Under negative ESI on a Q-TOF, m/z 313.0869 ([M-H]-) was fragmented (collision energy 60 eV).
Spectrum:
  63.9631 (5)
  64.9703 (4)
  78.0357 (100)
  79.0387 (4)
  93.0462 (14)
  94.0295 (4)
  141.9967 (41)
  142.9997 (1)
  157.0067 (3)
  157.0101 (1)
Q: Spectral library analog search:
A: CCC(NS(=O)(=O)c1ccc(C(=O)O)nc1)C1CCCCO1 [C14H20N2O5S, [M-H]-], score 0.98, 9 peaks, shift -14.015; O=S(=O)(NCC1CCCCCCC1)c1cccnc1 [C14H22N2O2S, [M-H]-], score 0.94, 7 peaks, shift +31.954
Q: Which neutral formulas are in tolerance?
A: C13H18N2O5S (+1.7 ppm), C12H20ClFO6 (+3.0 ppm), C11H21ClFN2O3P (-6.6 ppm); 63 CHNOPSFCl formulas within 10 ppm
Q: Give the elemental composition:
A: C13H18N2O5S
Q: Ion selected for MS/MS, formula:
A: C13H17N2O5S-
Q: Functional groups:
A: carboxylic acid, sulfonamide, pyridine
Q: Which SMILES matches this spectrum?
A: O=S(=O)(NC(CC)C1CCCO1)c1ccc(C(=O)O)nc1
